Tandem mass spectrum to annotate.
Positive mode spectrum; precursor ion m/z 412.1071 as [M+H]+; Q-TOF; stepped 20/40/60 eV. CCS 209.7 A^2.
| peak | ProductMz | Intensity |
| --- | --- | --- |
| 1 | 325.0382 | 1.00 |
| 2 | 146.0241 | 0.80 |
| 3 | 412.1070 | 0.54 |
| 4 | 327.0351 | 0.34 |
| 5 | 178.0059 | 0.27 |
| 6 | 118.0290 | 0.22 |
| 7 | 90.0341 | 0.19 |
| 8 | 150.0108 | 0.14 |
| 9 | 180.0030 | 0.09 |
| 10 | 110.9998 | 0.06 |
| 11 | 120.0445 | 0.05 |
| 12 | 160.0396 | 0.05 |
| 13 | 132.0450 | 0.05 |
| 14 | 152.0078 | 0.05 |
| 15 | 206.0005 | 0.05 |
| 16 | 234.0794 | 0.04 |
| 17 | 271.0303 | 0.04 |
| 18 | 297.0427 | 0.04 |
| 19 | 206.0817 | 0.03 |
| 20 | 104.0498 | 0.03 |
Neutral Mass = 411.0986
Neutral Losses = C4H9NO (morpholine) to 325.0382
Formula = C21H18ClN3O4
Rdbe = 14
Groups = amide; benzene ring; morpholine; aryl chloride
Smiles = O=C(c1cccc(NC(=O)c2cc(-c3cccc(Cl)c3)no2)c1)N1CCOCC1
